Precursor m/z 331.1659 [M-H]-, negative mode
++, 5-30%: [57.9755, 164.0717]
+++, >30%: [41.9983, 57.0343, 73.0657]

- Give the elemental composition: C18H24N2O4
- Fragment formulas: 164.0717 C9H10NO2-; 73.0657 C4H9O-; 57.0343 C3H5O-; 41.9983 CNO-
- Fragment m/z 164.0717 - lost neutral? C9H13NO2
- How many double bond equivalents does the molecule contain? 8
- Resolved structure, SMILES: CC(C)(C)OC(=O)N1CC2CC1C(C(=O)O)N2Cc1ccccc1
- MS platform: Orbitrap ID-X
- CE: NCE 60%
